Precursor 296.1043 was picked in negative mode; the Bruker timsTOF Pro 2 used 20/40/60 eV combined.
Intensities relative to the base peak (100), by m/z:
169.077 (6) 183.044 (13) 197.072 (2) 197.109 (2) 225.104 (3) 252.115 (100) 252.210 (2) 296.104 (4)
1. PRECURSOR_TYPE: [M-H]-
2. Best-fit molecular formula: C16H15N3O3
3. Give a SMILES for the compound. O=C(O)c1cc(-c2ccco2)nc2c1cnn2C1CCCC1
4. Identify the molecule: 1-cyclopentyl-6-(furan-2-yl)-1H-pyrazolo[3,4-b]pyridine-4-carboxylic acid
